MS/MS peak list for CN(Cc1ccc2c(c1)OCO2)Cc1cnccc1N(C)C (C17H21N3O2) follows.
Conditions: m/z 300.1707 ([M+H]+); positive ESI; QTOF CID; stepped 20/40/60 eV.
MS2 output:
135.045=100 "C8H7O2+",
123.093=82 "C7H11N2+",
300.171=79 "C17H22N3O2+",
137.108=32 "C8H13N2+",
107.061=15 "C6H7N2+",
77.039=10 "C6H5+",
108.070=9 "C6H8N2+",
94.065=7 "C6H8N+",
164.071=5 "C9H10NO2+",
105.034=4 "C7H5O+",
79.042=4 "C5H5N+",
80.051=4 "C5H6N+",
79.054=3 "C6H7+",
178.086=2 "C10H12NO2+"
